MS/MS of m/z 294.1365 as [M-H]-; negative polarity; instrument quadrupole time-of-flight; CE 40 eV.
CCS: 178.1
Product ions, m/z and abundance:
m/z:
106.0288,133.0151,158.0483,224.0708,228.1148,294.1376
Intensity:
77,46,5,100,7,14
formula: C16H17N5O
name: 5-amino-1-{4-[(pyrrolidin-1-yl)methyl]benzoyl}-1H-pyrazole-4-carbonitrile
smiles: N#Cc1cnn(C(=O)c2ccc(CN3CCCC3)cc2)c1N
